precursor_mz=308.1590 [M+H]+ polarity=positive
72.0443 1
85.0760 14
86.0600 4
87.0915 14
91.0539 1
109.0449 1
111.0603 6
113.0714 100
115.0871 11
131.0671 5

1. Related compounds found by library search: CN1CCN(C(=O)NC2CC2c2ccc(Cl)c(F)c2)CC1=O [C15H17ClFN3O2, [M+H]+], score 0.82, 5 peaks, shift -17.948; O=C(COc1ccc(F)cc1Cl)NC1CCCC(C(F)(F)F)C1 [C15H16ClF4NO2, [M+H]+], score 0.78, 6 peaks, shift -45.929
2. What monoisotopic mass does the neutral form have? 307.1508
3. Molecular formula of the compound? C13H20F3N3O2
4. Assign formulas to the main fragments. 131.0671 C7H9F2+, 115.0871 C5H11N2O+, 113.0714 C5H9N2O+, 111.0603 C7H8F+, 87.0915 C4H11N2+, 86.0600 C4H8NO+, 85.0760 C4H9N2+
5. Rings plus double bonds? 4
6. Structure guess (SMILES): CN1CCN(C(=O)NC(C2CCCC2)C(F)(F)F)CC1=O
7. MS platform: Bruker timsTOF Pro 2
8. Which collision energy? 40 eV
9. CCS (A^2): 169.0
